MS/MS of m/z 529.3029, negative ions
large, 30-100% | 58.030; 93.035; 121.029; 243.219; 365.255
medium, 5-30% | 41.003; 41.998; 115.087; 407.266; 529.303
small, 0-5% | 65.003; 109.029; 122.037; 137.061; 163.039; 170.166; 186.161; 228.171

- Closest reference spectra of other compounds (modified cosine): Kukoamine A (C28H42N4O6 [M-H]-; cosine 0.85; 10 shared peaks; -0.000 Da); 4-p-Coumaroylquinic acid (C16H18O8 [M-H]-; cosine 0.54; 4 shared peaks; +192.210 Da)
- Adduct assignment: [M-H]-
- Enter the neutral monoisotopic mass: 530.3104
- what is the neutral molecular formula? C28H42N4O6
- Major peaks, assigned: 365.255 C19H33N4O3-; 243.219 C12H27N4O-; 121.029 C7H5O2-
- Is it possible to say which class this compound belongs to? Benzenoids / Phenols
- Name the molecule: Kukoamine B
- Give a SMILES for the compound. NCCCN(CCCCNCCCNC(=O)CCc1ccc(O)c(O)c1)C(=O)CCc1ccc(O)c(O)c1
- Reported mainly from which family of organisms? Solanaceae
- Instrument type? Orbitrap ID-X, MSn scans merged into one pseudo-MS2
- CE: NCE 20/40/60 merged
